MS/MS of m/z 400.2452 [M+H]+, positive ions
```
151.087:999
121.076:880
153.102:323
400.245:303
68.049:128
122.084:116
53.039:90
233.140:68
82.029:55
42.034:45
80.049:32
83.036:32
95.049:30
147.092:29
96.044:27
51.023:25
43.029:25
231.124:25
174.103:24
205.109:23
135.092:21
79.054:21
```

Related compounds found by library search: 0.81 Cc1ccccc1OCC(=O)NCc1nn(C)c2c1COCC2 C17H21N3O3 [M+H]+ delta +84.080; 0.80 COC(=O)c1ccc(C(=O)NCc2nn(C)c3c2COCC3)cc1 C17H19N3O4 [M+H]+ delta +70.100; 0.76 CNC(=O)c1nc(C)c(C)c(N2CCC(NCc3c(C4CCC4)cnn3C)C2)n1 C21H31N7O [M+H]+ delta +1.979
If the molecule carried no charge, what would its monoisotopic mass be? 399.2383
Which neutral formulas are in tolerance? C20H29N7O2 (-0.9 ppm), C15H29F4N7O (+2.4 ppm), C19H33N3O6 (+2.5 ppm), C15H32F3N7S (-3.2 ppm); 26 CHNOPSFCl formulas within 5 ppm
Suggest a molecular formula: C20H29N7O2
State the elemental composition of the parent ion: C20H30N7O2+
Note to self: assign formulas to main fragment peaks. 153.102 C8H13N2O+, 151.087 C8H11N2O+, 121.076 C7H9N2+
The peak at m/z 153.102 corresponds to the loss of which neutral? C12H17N5O
Structure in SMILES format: c1(C)nc(C(=O)NC)nc(N2CCC(NCc3nn(C)c4c3COCC4)C2)c1C
MS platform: Orbitrap ID-X, MSn scans merged into one pseudo-MS2
Collision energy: NCE 20/40/45/60 merged
